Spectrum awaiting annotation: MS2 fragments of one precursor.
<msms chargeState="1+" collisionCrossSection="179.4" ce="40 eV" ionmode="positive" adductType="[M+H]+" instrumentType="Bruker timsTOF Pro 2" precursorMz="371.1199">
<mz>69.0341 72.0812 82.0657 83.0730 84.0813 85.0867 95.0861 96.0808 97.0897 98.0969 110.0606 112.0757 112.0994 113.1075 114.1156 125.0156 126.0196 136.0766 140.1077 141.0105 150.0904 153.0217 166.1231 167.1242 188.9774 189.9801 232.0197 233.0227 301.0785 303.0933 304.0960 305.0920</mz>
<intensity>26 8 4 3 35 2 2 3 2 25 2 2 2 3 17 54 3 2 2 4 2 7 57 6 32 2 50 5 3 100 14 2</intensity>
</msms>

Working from [M+H]+: M = 371.1199 - 1.0073 = 370.1126 Da.
Of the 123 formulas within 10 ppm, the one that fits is C17H23ClN2O3S (+2.2 ppm, RDBE 7).
Here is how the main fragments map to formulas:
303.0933 C13H20ClN2O2S+, loss of C4H4O
232.0197 C9H11ClNO2S+, loss of C8H13NO
188.9774 C7H6ClO2S+, loss of C10H18N2O
166.1231 C10H16NO+, loss of C7H8ClNO2S
125.0156 C7H6Cl+, loss of C10H18N2O3S; chlorobenzyl
84.0813 C5H10N+, loss of C12H14ClNO3S
69.0341 C4H5O+, loss of C13H19ClN2O2S
The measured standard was 1-(2-chloro-6-methylbenzenesulfonyl)-4-cyclopropanecarbonyl-2,2-dimethylpiperazine (C17H23ClN2O3S), SMILES Cc1cccc(Cl)c1S(=O)(=O)N1CCN(C(=O)C2CC2)CC1(C)C.
